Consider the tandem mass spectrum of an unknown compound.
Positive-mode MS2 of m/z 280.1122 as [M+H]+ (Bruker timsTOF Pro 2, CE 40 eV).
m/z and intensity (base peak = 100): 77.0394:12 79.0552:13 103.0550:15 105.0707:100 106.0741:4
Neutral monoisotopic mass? 279.1041. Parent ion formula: C13H18N3O2S+. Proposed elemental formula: C13H17N3O2S. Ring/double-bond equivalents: 7. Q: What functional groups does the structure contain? alcohol; thioether; benzene ring. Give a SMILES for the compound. O=c1[nH]nc(SCCCO)n1CCc1ccccc1. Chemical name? 3-[(3-hydroxypropyl)sulfanyl]-4-(2-phenylethyl)-4,5-dihydro-1H-1,2,4-triazol-5-one.
